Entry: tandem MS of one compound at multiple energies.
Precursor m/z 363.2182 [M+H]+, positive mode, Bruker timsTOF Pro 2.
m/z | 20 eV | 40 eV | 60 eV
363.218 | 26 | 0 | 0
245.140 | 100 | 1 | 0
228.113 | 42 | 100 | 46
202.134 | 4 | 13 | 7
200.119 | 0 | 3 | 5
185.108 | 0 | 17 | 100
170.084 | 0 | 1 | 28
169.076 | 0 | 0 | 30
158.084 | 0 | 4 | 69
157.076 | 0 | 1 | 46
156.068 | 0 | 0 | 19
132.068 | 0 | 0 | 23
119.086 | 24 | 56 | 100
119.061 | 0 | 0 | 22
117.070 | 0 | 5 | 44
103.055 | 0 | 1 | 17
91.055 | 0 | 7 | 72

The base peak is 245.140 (C13H17N4O+) when the collision energy is low and 185.108 (C12H13N2+) when it is high.
- Assign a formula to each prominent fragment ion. 245.140 C13H17N4O+, 228.113 C13H14N3O+, 202.134 C12H16N3+, 185.108 C12H13N2+, 170.084 C11H10N2+, 169.076 C11H9N2+, 158.084 C10H10N2+, 157.076 C10H9N2+
- Top-ranked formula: C22H26N4O
- Any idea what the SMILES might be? Cc1ccccc1C(C)NC(=O)N1CCC(c2nc3ccccc3[nH]2)CC1
